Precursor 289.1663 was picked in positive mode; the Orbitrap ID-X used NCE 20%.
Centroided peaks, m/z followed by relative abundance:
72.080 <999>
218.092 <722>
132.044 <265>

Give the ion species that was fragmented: [M+H]+
Monoisotopic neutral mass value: 288.1586
What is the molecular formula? C15H20N4O2
What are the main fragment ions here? 218.092 C11H12N3O2+, 132.044 C8H6NO+, 72.080 C4H10N+
Which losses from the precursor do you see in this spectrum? C4H9N (pyrrolidine) to 218.092
Which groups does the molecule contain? urea, benzene ring, pyrrolidine
Annotation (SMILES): O=C1NCCN1Cc1ccccc1NC(=O)N1CCCC1
